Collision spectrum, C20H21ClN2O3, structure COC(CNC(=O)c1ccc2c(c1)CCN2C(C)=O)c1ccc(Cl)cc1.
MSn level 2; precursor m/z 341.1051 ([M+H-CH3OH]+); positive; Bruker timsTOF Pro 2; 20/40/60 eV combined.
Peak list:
146.061:999 188.071:897 118.066:302 341.107:201 117.058:85 91.054:48 159.055:24
